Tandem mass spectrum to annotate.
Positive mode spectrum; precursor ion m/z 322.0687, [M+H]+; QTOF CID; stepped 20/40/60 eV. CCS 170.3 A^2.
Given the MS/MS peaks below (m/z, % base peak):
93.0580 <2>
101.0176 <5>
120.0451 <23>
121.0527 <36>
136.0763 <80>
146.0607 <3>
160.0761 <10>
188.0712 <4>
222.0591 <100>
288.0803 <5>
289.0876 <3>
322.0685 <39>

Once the [M+H]+ adduct is accounted for, M = 322.0687 - 1.0073 = 321.0614 Da.
Considering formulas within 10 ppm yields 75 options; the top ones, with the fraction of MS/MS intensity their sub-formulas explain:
C11H16FN3O3S2 -0.9 ppm, 97%
C9H10F3N7OS -1.7 ppm, 99%
C14H15N3O2S2 +2.7 ppm, 100%
C12H17FNO4PS +4.5 ppm, 98%
Going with C14H15N3O2S2 here - most fragments fit it, +2.7 ppm off, RDBE 9.
Going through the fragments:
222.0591 C11H12NO2S+, loss of C3H4N2S
160.0761 C10H10NO+, loss of C4H6N2OS2
136.0763 C8H10NO+, loss of C6H6N2OS2
121.0527 C7H7NO+, loss of C7H9N2OS2
120.0451 C7H6NO+, loss of C7H10N2OS2
Putative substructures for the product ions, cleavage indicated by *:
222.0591 *SC1CCN(c2ccccc2OC)C1=O
160.0761 *c1ccccc1N1CCC(*)C1=O
136.0763 *CN(*)c1ccccc1OC
121.0527 *N(*)c1ccccc1OC
The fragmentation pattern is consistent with COc1ccccc1N1CCC(Sc2nnc(C)s2)C1=O, formula C14H15N3O2S2.
